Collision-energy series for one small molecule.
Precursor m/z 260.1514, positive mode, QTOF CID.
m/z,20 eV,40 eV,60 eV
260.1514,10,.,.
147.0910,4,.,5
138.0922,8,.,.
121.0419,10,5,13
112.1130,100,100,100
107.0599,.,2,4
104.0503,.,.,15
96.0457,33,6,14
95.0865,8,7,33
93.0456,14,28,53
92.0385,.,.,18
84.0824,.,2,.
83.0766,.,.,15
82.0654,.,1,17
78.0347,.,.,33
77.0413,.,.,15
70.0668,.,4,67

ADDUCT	[M+H]+
FRAGMENTS	112.1130 C7H14N+, 104.0503 C7H6N+, 96.0457 C5H6NO+, 95.0865 C7H11+, 82.0654 C5H8N+, 78.0347 C5H4N+, 70.0668 C4H8N+
FORMULA	C13H17N5O
NAME	2,6-dimethyl-1-{[1,2,3,4]tetrazolo[1,5-a]pyridine-6-carbonyl}piperidine
SMILES	CC1CCCC(C)N1C(=O)c1ccc2nnnn2c1
